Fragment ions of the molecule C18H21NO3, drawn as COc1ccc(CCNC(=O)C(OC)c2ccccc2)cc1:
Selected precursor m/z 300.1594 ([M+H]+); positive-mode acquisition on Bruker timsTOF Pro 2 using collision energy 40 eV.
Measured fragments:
>30%: 105.0704, 135.0809, 150.0917 | 5-30%: 79.0548, 91.0548, 103.0549, 118.0656, 121.0656
CCS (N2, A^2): 247.1
